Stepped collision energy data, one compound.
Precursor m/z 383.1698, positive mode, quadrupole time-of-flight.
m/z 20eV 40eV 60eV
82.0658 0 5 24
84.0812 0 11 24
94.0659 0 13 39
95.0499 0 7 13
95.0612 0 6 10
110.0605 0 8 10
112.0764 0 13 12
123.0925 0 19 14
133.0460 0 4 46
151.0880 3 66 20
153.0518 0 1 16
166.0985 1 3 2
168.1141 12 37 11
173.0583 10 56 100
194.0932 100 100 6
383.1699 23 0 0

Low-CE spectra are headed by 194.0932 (C9H12N3O2+); high-CE spectra are headed by 173.0583 (C9H8F3+).
Adduct	[M+H]+
Fragments	194.0932 C9H12N3O2+; 173.0583 C9H8F3+; 112.0764 C6H10NO+; 110.0605 C6H8NO+; 84.0812 C5H10N+; 82.0658 C5H8N+
Formula	C18H21F3N4O2
Smiles	Cc1noc(C2CCN(C(=O)NCc3ccc(C(F)(F)F)cc3C)CC2)n1
